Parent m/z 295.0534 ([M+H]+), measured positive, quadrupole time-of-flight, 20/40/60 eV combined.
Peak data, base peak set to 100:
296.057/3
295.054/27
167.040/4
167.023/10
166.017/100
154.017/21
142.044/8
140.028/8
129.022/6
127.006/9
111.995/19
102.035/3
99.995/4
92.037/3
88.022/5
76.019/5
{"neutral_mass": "294.0454", "precursor_ion": "C11H12ClN6S+", "fragments": "166.017 C7H5ClN3+; 154.017 C6H5ClN3+; 142.044 C5H8N3S+; 140.028 C5H6N3S+", "formula": "C11H11ClN6S", "rdbe": "9", "groups": "aniline nitrogen; pyridine; aryl chloride", "smiles": "CCc1nsc(NCc2nnc3ccc(Cl)cn23)n1"}
